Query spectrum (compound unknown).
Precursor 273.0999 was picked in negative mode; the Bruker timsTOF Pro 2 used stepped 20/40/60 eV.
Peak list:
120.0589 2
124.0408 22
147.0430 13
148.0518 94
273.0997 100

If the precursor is [M-H]-, then M = 273.0999 + 1.0073 = 274.1072 Da.
10 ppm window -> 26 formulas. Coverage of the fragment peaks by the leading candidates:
C10H15FN4O4 -2.0 ppm, 100%
C13H14N4O3 +2.1 ppm, 100%
C11H19N2O4P -3.9 ppm, 100%
Candidate C13H14N4O3 preferred (+2.1 ppm, RDBE 9); candidates such as C10H15FN4O4 achieve the same coverage only with more heteroatom kinds.
What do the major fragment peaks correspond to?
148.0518 C7H6N3O-, loss of C6H7NO2
124.0408 C6H6NO2-, loss of C7H7N3O
The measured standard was 2-(cyclopropylformamido)-N-(2-oxo-2,3-dihydro-1H-1,3-benzodiazol-5-yl)acetamide (C13H14N4O3), SMILES O=C(CNC(=O)C1CC1)Nc1ccc2[nH]c(=O)[nH]c2c1.
Some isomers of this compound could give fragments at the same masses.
